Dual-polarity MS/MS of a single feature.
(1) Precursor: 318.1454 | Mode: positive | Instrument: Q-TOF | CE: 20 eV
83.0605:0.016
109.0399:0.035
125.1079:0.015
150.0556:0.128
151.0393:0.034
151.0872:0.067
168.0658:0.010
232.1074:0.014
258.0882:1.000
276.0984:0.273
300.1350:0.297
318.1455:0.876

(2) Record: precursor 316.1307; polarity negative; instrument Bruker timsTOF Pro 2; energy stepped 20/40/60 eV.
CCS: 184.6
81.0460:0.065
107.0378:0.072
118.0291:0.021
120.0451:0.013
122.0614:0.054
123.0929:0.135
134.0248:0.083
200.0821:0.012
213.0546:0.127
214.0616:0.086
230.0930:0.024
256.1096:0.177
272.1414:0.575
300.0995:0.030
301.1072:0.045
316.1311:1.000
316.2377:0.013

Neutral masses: 317.1381 from 318.1454 as [M+H]+, 317.1380 from 316.1307 as [M-H]-.
MolecularFormula:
C16H19N3O4
Main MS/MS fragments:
from the [M-H]- precursor, 272.1414 C15H18N3O2-, 256.1096 C14H14N3O2-, 214.0616 C11H8N3O2-, 134.0248 C7H4NO2-, 123.0929 C7H11N2-
Proposed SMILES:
COc1cc(NC(=O)c2cn(C(C)C)nc2C)ccc1C(=O)O
